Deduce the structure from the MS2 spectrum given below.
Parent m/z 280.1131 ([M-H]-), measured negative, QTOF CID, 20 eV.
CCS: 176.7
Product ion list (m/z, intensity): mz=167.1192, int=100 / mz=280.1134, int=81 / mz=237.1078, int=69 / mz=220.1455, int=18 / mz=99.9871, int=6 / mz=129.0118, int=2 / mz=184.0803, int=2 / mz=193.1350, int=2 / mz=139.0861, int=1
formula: C13H19N3O2S
smiles: O=C(NCc1csc(=O)[nH]1)C1CCN(C2CC2)CC1
